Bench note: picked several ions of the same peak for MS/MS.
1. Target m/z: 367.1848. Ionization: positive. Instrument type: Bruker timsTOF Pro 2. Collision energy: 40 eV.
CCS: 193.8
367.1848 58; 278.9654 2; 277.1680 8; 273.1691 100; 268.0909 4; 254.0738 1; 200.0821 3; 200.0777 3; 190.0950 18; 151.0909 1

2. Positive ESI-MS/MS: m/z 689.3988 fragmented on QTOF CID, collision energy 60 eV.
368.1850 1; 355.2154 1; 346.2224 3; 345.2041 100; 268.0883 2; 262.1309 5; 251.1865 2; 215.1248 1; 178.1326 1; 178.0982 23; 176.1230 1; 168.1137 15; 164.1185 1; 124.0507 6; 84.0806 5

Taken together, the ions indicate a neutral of 344.1956 from 367.1848 as [M+Na]+, 344.1958 from 689.3988 as [2M+H]+.
1. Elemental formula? C17H24N6O2
2. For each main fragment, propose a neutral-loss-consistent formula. from the [2M+H]+ precursor, 345.2041 C17H25N6O2+; 178.0982 C9H12N3O+; 168.1137 C8H14N3O+; 124.0507 C5H6N3O+; 84.0806 C5H10N+
3. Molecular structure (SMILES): CC(C)N(C)c1cnn(C2CCCN(C(=O)c3cc[nH]n3)C2)c(=O)c1
